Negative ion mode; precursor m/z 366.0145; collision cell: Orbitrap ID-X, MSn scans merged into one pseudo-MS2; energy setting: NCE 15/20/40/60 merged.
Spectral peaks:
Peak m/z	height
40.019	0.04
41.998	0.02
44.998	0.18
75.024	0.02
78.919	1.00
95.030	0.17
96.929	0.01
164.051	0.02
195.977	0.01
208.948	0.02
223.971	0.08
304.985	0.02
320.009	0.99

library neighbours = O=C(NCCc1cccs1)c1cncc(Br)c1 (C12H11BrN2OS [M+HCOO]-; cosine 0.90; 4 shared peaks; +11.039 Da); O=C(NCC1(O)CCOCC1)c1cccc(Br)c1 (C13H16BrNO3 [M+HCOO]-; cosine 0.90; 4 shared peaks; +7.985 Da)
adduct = [M+HCOO]-
neutral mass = 321.0165
formula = C15H13BrFNO
diagnostic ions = 78.919 = bromide
name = N-[1-(4-bromophenyl)ethyl]-4-fluorobenzamide
smiles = CC(NC(=O)c1ccc(F)cc1)c1ccc(Br)cc1
